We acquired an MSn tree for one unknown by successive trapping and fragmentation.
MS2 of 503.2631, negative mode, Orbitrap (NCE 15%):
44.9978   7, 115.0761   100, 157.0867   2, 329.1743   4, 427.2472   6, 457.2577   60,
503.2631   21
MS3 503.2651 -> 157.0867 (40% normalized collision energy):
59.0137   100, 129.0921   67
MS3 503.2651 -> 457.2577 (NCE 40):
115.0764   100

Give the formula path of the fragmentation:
C28H39O8- -(C20H26O5)-> C8H13O3-
C28H39O8- -(CH2O2)-> C27H37O6-
Adduct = [M+HCOO]-
Formula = C27H38O6
Name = prednisolone tebutate
Smiles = CC(C)(C)CC(=O)OCC(=O)C1(O)CCC2C3CCC4=CC(=O)C=CC4(C)C3C(O)CC21C
